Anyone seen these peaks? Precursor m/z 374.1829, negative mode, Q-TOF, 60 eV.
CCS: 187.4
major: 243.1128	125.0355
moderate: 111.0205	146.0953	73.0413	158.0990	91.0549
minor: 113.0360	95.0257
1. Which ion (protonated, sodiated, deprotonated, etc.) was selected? [M-H]-
2. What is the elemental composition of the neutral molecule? C18H25N5O4
3. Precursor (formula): C18H24N5O4-
4. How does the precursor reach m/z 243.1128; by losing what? C4H9N3O2
5. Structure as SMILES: CNC(=O)NC(=O)CN(CC(=O)NC(=O)NC)CC1(c2ccccc2)CC1
